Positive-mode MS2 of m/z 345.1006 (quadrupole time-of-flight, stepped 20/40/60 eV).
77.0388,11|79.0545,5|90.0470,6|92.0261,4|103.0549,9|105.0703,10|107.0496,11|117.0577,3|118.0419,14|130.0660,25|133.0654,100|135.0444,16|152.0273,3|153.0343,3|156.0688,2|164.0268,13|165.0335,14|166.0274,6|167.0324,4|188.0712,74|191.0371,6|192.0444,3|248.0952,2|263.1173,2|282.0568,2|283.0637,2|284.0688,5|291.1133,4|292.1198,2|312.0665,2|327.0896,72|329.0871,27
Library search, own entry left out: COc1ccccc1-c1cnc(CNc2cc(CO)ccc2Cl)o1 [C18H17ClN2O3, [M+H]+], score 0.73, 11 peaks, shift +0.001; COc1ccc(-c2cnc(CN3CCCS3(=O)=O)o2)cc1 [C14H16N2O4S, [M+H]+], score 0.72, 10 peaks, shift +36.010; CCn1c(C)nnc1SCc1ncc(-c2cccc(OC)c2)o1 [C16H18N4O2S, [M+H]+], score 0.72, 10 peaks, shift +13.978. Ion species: [M+H]+. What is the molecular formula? C18H17ClN2O3. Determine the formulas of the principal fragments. 327.0896 C18H16ClN2O2+; 284.0688 C16H13ClN2O+; 191.0371 C10H8ClN2+; 188.0712 C11H10NO2+; 130.0660 C9H8N+; 107.0496 C7H7O+; 90.0470 C7H6+; 77.0388 C6H5+. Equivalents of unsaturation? 11. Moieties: alcohol; methoxy; aniline nitrogen; benzene ring; aryl chloride. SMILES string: COc1cccc(-c2cnc(CNc3cc(CO)ccc3Cl)o2)c1. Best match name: [4-chloro-3-({[5-(3-methoxyphenyl)-1,3-oxazol-2-yl]methyl}amino)phenyl]methanol.
